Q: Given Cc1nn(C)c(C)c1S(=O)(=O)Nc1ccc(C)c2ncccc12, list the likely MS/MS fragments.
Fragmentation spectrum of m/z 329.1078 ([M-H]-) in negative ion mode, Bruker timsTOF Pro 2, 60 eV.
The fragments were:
108.0698=100 <C6H8N2->
109.0773=62 <C6H9N2->
107.0622=44 <C6H7N2->
155.0610=25
157.0764=8
94.0540=5 <C5H6N2->
172.0312=3 <C6H8N2O2S->
172.0375=3
110.0492=2
Ion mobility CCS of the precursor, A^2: 177.5
